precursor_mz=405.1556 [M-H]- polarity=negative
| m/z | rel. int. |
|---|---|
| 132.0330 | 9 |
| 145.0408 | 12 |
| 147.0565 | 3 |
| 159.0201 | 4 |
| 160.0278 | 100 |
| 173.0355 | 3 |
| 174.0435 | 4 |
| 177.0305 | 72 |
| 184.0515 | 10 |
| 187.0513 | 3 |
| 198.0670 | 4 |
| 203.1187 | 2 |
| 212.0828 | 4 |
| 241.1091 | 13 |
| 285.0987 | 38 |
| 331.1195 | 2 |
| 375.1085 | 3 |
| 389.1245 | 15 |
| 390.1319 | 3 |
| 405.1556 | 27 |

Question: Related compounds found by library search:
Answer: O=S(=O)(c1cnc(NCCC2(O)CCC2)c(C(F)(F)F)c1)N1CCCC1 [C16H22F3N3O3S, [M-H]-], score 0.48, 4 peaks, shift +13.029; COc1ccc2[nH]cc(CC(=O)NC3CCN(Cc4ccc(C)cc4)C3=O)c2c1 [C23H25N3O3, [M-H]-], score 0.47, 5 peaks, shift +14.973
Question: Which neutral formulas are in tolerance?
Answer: C20H21F3N4O2 (+3.0 ppm), C22H22N4O4 (-3.0 ppm), C10H28ClFN10S2 (+4.0 ppm); 73 CHNOPSFCl formulas within 5 ppm
Question: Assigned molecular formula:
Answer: C22H22N4O4
Question: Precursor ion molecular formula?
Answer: C22H21N4O4-
Question: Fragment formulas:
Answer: 389.1245 C21H17N4O4-; 285.0987 C14H13N4O3-; 160.0278 C8H4N2O2-
Question: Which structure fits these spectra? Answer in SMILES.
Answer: COc1ccnc2[nH]cc(C(=O)C(=O)N3CCN(C(=O)c4ccccc4)CC3C)c12
Question: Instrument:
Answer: Orbitrap ID-X
Question: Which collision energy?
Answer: NCE 45
